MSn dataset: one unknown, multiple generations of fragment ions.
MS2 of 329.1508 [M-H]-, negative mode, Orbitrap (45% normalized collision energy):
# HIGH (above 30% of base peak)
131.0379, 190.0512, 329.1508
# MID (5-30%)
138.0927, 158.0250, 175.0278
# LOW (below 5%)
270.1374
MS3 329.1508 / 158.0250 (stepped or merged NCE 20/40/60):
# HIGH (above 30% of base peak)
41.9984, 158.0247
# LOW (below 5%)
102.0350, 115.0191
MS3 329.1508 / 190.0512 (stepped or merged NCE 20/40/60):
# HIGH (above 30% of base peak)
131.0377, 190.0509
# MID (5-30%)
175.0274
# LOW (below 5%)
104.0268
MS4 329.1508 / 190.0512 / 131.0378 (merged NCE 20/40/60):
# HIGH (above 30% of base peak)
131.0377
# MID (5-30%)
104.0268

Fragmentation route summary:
C18H21N2O4-, minus C9H17NO2 gives C9H4NO2-
C18H21N2O4-, minus C8H13NO gives C10H8NO3-, minus C2H3O2 gives C8H5NO-
1. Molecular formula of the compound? C18H22N2O4
2. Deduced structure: COC(=O)c1cc2cc(NC(=O)CCC3CCNCC3)ccc2o1
